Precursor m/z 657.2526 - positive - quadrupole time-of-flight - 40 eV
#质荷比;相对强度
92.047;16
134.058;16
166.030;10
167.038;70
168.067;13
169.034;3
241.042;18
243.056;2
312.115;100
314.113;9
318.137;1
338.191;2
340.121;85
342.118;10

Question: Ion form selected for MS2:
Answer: [2M+Na]+
Question: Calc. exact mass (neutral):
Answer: 317.1310
Question: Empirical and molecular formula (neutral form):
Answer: C15H19N5OS
Question: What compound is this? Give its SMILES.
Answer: Cc1ccc(-n2nnnc2SCC(=O)N2CCCC2)cc1C
